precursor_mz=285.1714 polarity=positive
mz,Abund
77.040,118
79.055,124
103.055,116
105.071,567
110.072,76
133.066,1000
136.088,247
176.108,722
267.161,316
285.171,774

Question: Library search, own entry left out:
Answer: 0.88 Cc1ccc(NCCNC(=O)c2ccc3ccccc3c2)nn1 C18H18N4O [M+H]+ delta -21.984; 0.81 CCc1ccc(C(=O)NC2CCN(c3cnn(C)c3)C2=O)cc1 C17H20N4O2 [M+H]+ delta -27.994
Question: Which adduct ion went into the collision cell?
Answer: [M+H]+
Question: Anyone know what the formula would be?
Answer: C16H20N4O
Question: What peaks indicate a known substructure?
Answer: 77.040 = phenyl
Question: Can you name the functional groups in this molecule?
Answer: amide, benzene ring
Question: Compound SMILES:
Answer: Cc1ccc(NCCNC(=O)c2ccc(C)c(C)c2)nn1
Question: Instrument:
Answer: Bruker timsTOF Pro 2
Question: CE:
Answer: 20/40/60 eV combined
Question: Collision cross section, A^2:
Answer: 173.8
